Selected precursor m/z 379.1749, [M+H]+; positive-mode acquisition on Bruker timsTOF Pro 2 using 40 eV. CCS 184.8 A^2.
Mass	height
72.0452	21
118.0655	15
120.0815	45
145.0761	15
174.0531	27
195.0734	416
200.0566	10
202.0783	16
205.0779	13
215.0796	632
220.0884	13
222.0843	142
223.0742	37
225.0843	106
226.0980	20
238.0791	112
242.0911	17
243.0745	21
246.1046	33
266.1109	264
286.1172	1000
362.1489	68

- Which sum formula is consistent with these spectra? C19H21F3N4O
- Connectivity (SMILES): Cc1nc2c(c(C(F)(F)F)n1)CC(C(=O)NCCNc1ccccc1)CC2
